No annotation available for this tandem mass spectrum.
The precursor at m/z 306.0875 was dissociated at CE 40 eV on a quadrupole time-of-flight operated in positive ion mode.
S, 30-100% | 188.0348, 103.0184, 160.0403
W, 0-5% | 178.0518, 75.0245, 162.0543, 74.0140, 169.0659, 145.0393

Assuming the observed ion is [M+H]+, M is 306.0875 - 1.0073 = 305.0802 Da.
57 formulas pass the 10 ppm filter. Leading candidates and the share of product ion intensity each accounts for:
C17H11N3O3 +0.6 ppm, 100%
C10H11N9OS -1.7 ppm, 100%
C14H12FN3O4 -3.1 ppm, 100%
Parsimony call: C17H11N3O3 (+0.6 ppm, RDBE 14) beats C10H11N9OS, which covers the fragments equally but needs more heteroatom kinds.
How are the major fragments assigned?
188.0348 C10H6NO3+, loss of C7H6N2
160.0403 C9H6NO2+, loss of C8H6N2O
103.0184 C7H3O+, loss of C10H9N3O2
75.0245 C6H3+, loss of C11H9N3O3
Rough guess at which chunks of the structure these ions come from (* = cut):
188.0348 *C(=O)c1ccc2c(c1)C(=O)N(C)C2=O
160.0403 *c1ccc2c(c1)C(=O)N(C)C2=O
75.0245 *c1ccc(*)cc1
Our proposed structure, CN1C(=O)c2ccc(C(=O)Nc3ccc(C#N)cc3)cc2C1=O, matches the formula C17H11N3O3.
